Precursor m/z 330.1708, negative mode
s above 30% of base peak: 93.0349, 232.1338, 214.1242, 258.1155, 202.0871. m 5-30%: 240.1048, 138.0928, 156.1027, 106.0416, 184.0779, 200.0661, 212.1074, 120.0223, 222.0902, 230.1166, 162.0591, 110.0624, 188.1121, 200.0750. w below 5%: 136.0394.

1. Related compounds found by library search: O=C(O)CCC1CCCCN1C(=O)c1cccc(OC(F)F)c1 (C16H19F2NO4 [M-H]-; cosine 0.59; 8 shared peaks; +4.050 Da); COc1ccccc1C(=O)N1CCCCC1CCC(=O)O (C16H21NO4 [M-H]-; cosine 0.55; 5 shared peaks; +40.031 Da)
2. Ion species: [M-H]-
3. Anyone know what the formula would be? C19H25NO4
4. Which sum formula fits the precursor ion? C19H24NO4-
5. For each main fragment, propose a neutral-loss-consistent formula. 258.1155 C15H16NO3-, 232.1338 C14H18NO2-, 214.1242 C14H16NO-, 202.0871 C12H12NO2-, 93.0349 C6H5O-
6. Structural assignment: O=C(O)CCC1CCCN(C(=O)c2ccccc2OCC2CC2)C1
7. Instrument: Bruker timsTOF Pro 2
8. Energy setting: 40 eV
9. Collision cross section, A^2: 187.5
